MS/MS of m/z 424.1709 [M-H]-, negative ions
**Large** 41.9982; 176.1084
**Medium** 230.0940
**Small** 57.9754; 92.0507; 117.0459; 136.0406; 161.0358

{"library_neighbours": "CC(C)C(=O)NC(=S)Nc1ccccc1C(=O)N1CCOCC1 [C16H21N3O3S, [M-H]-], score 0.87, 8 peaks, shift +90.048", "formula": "C23H27N3O3S", "precursor_ion": "C23H26N3O3S-", "fragments": "176.1084 C11H14NO-; 41.9982 CNO-", "smiles": "CC(C)(C)c1ccc(C(=O)NC(=S)Nc2ccccc2C(=O)N2CCOCC2)cc1", "instrument": "Orbitrap ID-X", "collision_energy": "60% (normalized)"}
